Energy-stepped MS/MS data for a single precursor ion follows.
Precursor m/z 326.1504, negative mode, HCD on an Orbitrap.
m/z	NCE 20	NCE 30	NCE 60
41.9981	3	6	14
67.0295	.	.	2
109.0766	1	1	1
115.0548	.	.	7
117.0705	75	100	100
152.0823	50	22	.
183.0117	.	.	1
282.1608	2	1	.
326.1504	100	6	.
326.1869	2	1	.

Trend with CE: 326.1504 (C18H20N3O3-) dominant early, 117.0705 (C9H9-) dominant late.
What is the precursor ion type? [M-H]-. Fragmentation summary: 152.0823 C7H10N3O-; 117.0705 C9H9-; 41.9981 CNO-. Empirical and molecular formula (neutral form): C18H21N3O3. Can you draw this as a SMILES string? C(=O)(c1ccn(C(C)C)n1)N1CC(C(=O)O)C(c2ccccc2)C1.
